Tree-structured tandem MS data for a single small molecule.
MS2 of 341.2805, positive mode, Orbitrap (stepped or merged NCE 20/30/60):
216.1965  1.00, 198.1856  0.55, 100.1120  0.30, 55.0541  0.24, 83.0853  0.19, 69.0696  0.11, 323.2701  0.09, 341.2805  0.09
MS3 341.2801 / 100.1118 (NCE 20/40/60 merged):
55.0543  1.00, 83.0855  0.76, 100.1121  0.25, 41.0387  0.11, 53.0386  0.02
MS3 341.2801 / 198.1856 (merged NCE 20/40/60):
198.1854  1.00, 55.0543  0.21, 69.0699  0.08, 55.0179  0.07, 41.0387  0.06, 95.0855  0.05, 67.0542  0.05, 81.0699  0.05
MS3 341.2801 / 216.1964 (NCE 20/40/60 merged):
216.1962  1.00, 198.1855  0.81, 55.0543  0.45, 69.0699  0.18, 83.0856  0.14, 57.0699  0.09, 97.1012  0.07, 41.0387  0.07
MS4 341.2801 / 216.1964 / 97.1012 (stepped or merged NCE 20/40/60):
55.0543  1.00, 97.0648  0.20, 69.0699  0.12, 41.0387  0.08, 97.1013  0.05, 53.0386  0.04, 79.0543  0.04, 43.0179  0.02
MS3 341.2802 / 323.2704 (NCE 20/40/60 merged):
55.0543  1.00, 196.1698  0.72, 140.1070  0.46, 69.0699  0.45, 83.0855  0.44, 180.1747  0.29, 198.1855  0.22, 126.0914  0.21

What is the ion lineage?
C19H37N2O3+, minus C13H23NO3 gives C6H14N+
C19H37N2O3+, minus C7H13NO2 gives C12H24NO+
C19H37N2O3+, minus C7H11NO gives C12H26NO2+, minus C5H13NO2 gives C7H13+
C19H37N2O3+, minus H2O gives C19H35N2O2+
1. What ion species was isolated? [M+H]+
2. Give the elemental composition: C19H36N2O3
3. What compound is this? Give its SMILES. O=C(O)CCCCCCCCCCCNC(=O)NC1CCCCC1
4. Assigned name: CUDA
